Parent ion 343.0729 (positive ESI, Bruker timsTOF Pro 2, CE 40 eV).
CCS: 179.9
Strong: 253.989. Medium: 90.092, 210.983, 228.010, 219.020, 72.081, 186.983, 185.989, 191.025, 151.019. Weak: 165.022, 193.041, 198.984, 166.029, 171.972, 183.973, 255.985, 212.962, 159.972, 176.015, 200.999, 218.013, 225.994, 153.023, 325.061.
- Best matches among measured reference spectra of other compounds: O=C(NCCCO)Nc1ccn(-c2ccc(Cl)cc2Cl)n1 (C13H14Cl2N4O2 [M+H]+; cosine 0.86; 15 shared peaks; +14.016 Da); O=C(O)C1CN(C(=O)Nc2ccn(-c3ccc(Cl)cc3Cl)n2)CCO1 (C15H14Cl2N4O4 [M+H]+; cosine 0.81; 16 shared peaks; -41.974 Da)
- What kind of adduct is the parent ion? [M+H]+
- What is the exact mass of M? 342.0650
- Empirical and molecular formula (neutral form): C14H16Cl2N4O2
- Structure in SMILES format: CC(CO)N(C)C(=O)Nc1ccn(-c2ccc(Cl)cc2Cl)n1
- Which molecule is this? 1-[1-(2,4-dichlorophenyl)-1H-pyrazol-3-yl]-3-(1-hydroxypropan-2-yl)-3-methylurea
